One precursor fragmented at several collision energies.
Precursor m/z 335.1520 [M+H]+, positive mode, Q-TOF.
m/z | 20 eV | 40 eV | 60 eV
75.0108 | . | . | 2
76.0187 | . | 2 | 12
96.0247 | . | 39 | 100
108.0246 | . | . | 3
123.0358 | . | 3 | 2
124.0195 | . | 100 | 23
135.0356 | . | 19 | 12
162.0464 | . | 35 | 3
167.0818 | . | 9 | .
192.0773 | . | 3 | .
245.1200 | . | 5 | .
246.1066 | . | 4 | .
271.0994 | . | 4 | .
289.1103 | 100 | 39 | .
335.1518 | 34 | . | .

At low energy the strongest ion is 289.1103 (C14H14FN4O2+), but at high energy 96.0247 (C5H3FN+) outgrows it.
Question: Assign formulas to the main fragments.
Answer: 289.1103 C14H14FN4O2+, 124.0195 C6H3FNO+, 96.0247 C5H3FN+, 76.0187 C5H2N+
Question: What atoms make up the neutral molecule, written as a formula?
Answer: C16H19FN4O3
Question: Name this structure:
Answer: ethyl 2-butyl-4-(5-fluoropyridine-3-amido)-1H-imidazole-5-carboxylate
Question: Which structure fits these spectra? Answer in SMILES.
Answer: O=C(Nc1nc(CCCC)[nH]c1C(=O)OCC)c1cncc(F)c1
